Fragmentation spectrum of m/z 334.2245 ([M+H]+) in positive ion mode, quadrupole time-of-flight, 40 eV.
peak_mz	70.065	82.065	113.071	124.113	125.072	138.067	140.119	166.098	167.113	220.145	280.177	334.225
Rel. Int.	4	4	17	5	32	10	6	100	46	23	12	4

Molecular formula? C17H27N5O2
Translate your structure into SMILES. CCn1nc(C)c(NC(=O)C(=O)NC2CCN(CC3CC3)C2)c1C
